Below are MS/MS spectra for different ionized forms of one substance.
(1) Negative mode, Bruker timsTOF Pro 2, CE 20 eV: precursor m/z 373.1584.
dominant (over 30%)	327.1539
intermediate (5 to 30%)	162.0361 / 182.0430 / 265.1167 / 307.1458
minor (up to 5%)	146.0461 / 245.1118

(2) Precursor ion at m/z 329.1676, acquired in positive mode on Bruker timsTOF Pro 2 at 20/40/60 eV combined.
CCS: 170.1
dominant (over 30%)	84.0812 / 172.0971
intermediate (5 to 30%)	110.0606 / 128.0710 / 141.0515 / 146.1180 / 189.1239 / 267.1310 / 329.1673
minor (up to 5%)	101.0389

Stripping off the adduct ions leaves 328.1602 from 373.1584 as [M+HCOO]-; 328.1603 from 329.1676 as [M+H]+.
formula: C16H22F2N2O3
fragments: from the [M+HCOO]- precursor, 327.1539 C16H21F2N2O3-, 307.1458 C16H20FN2O3-, 265.1167 C14H15F2N2O-, 182.0430 C9H6F2NO-, 162.0361 C9H5FNO-
smiles: CC(NC(=O)N1CCCC(OCCO)C1)c1cccc(F)c1F
